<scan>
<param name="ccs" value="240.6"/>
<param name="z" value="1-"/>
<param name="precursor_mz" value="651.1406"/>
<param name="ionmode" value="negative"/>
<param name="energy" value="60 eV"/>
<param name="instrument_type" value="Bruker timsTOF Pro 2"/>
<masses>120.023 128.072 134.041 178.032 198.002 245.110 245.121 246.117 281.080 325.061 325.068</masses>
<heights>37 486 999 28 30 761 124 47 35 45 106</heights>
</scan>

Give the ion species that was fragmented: [2M-H]-
Suggest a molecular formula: C14H15FN2O4S
Q: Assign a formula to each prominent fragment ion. 134.041 C8H5FN-, 128.072 C6H10NO2-
Q: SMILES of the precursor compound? C(c1ccc(F)cc1C#N)S(=O)(=O)N1CCCCC1C(=O)O
What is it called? 1-[(2-cyano-4-fluorophenyl)methanesulfonyl]piperidine-2-carboxylic acid
